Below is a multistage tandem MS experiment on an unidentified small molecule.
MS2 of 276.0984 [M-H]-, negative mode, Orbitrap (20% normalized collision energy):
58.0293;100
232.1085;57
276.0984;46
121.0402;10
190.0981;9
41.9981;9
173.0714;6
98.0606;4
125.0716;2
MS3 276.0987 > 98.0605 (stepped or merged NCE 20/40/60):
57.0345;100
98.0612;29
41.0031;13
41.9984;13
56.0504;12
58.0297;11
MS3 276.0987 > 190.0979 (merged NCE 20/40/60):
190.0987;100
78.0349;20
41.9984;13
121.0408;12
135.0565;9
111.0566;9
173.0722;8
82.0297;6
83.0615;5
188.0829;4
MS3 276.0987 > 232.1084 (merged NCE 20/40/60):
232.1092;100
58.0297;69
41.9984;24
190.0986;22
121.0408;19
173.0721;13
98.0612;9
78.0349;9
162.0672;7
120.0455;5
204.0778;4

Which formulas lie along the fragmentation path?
C13H14N3O4- -(C8H6N2O3)-> C5H8NO-
C13H14N3O4- -(C3H2O3)-> C10H12N3O-
C13H14N3O4- -(CO2)-> C12H14N3O2-
{"formula": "C13H15N3O4", "smiles": "CC(=O)NC1CCN(C(=O)c2ccc(C(=O)O)nc2)C1"}
